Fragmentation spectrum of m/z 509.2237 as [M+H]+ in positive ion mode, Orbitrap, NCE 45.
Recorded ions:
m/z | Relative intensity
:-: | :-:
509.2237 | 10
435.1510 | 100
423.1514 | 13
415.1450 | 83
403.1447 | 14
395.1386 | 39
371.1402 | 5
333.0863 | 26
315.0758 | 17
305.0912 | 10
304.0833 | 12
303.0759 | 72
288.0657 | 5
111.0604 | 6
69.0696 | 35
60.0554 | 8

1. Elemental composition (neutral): C24H31ClF2N6O2
2. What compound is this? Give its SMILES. CC1CN(c2ncc(Cl)c(Nc3ccc4c(c3)n(CCC(C)(C)O)c(=O)n4C)n2)CC(C)C1(F)F
